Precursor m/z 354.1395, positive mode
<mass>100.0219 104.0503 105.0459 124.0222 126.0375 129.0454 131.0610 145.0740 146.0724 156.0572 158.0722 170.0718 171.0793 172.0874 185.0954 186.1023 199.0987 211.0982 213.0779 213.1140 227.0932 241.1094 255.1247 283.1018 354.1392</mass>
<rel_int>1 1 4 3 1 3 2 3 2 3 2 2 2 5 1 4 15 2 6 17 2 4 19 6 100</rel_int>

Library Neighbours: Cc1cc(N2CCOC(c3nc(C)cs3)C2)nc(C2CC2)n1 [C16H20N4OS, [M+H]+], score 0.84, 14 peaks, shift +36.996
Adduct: [M+H]+
Neutral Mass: 353.1310
Formula: C18H19N5OS
Fragments: 255.1247 C14H15N4O+, 213.1140 C12H13N4+, 199.0987 C11H11N4+
Smiles: Cc1csc(C2CN(c3cc(-c4ccncc4)nc(C)n3)CCO2)n1
Instrument: Bruker timsTOF Pro 2
Collision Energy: stepped 20/40/60 eV
Ccs: 184.7
